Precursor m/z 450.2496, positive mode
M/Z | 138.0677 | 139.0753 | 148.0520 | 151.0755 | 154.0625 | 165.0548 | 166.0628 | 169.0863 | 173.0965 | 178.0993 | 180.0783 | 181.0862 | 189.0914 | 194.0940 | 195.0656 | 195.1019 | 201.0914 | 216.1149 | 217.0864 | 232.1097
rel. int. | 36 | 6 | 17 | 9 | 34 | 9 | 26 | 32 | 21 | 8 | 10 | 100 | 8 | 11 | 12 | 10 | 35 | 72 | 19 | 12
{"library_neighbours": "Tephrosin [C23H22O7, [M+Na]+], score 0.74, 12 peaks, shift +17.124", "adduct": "[M+NH4]+", "formula": "C24H32O7", "rdbe": "9", "class": "Furanoid lignans / Tetrahydrofuran lignans", "np_class": "Shikimates and Phenylpropanoids > Lignans", "name": "(2R,3R,4R,5R)-3,4-dimethyl-2,5-bis(3,4,5-trimethoxyphenyl)oxolane", "smiles": "C1(c2cc(OC)c(OC)c(OC)c2)OC(c2cc(OC)c(OC)c(OC)c2)C(C)C1C", "reported_from": "Virola surinamensis, Piper solmsianum, among others", "instrument": "Orbitrap ID-X", "collision_energy": "NCE 60"}
